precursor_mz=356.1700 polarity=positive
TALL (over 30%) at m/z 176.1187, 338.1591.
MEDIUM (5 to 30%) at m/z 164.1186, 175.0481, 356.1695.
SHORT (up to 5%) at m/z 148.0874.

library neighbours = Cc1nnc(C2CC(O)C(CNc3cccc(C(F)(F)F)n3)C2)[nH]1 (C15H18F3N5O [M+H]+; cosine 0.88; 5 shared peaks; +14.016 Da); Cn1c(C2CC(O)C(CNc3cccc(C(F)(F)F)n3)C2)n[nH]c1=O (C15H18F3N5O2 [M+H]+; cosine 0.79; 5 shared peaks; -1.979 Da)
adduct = [M+H]+
formula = C16H20F3N5O
fragments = 338.1591 C16H19F3N5+, 176.1187 C10H14N3+, 175.0481 C7H6F3N2+, 164.1186 C9H14N3+
rdbe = 8
smiles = C(F)(F)(F)c1cccc(NCC2CC(c3nnc(CC)[nH]3)CC2O)n1
instrument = Bruker timsTOF Pro 2
collision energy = 20 eV
ccs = 182.7
